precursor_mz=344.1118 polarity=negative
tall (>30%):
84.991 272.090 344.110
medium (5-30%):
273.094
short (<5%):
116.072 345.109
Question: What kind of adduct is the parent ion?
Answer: [M-H]-
Question: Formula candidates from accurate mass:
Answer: C16H18F3NO4 (+0.8 ppm), C12H25FNO5PS (+4.5 ppm), C9H21F2N7OS2 (-7.6 ppm), C14H16ClN9 (-7.7 ppm), C11H25Cl2N5OS (+9.8 ppm); 69 CHNOPSFCl formulas within 10 ppm
Question: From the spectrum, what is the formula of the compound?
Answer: C16H18F3NO4
Question: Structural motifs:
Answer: carboxylic acid, amide, benzene ring, trifluoromethyl
Question: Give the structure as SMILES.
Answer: N(CC)(CCC(=O)O)C(=O)C1CC1c1ccccc1OC(F)(F)F
Question: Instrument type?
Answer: Bruker timsTOF Pro 2
Question: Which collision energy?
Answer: stepped 20/40/60 eV
Question: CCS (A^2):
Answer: 186.5
